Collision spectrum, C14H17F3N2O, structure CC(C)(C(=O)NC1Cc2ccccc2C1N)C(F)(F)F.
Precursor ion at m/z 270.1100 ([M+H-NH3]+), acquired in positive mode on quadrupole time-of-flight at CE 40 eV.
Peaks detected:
intense | 91.0360
moderate | 71.0298 / 111.0420
Collision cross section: 166.0
